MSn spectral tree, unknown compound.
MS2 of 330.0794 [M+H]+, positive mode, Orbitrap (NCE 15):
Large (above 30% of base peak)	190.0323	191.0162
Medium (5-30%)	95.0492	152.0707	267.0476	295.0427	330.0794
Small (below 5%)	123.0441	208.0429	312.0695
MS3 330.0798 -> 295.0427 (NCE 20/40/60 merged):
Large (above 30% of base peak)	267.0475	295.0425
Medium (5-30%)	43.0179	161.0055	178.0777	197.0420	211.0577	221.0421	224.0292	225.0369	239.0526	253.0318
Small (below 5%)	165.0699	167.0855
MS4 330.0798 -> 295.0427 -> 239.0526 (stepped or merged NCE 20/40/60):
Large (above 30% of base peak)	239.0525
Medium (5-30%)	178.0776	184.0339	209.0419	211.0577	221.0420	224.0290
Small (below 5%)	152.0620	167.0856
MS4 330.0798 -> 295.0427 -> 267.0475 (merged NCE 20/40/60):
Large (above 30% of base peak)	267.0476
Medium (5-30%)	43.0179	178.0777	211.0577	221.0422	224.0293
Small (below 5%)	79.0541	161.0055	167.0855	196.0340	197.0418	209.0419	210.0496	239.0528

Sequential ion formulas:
C17H16NO4S+ -(H5NO)-> C17H11O3S+ -(C2O2)-> C15H11OS+
C17H16NO4S+ -(H5NO)-> C17H11O3S+ -(CO)-> C16H11O2S+
FORMULA: C17H15NO4S
SMILES: Cc1ccc(CC(=O)NCc2c(C(=O)O)sc3ccccc23)o1
